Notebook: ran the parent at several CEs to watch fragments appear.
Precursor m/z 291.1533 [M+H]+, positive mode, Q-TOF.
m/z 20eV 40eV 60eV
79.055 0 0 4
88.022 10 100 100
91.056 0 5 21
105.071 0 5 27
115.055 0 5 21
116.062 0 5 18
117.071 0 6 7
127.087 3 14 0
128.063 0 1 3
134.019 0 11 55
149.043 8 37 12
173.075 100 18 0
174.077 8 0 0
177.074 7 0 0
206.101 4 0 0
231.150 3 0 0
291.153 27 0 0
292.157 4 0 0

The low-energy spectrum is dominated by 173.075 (C7H13N2OS+), the high-energy spectrum by 88.022 (C3H6NS+).
{"fragments": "173.075 C7H13N2OS+; 149.043 C9H9S+; 134.019 C8H6S+; 127.087 C6H11N2O+; 116.062 C9H8+; 115.055 C9H7+; 105.071 C8H9+; 91.056 C7H7+", "formula": "C16H22N2OS", "smiles": "c1cccc(C2C(C)SCCN2CC(=O)NC2CC2)c1", "name": "N-cyclopropyl-2-(2-methyl-3-phenylthiomorpholin-4-yl)acetamide"}
